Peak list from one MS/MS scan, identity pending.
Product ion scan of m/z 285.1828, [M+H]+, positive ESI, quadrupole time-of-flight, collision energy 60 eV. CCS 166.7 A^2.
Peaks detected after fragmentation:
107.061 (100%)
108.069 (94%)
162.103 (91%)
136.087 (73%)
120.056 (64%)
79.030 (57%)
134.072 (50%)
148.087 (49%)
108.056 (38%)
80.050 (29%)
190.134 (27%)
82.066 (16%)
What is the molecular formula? C15H20N6. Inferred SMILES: Cc1cc(N2CCCC(Nc3cnccn3)C2)nc(C)n1.
